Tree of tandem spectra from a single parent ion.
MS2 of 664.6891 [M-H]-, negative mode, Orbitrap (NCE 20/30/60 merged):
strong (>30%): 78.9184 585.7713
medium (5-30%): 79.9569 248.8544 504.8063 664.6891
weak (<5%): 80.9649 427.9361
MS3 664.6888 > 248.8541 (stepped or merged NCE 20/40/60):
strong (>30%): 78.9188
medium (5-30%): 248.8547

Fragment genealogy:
C19H9Br4O5S- -(C13H6Br2O4S)-> C6H3Br2O-
FORMULA: C19H10Br4O5S
CLASS: Benzofurans / Benzofuranones
SMILES: O=S1(=O)OC(c2cc(Br)c(O)c(Br)c2)(c2cc(Br)c(O)c(Br)c2)c2ccccc21
NAME: Bromophenol blue
